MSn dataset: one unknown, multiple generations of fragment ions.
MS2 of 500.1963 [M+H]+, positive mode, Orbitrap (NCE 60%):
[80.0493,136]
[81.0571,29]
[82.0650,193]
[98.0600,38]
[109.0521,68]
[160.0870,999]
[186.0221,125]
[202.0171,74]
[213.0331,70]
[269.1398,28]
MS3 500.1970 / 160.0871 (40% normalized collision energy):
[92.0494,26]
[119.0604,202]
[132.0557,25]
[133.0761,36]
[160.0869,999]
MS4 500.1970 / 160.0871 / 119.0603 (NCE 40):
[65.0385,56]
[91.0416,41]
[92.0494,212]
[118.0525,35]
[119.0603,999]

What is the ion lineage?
C24H30N5O5S+, minus C15H20N2O5S gives C9H10N3+, minus C2H3N gives C7H7N2+
FORMULA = C24H29N5O5S
SMILES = CCOC(=O)c1c(C)[nH]c(C)c1S(=O)(=O)N1CCC(C(=O)N2CCn3c2nc2ccccc23)CC1
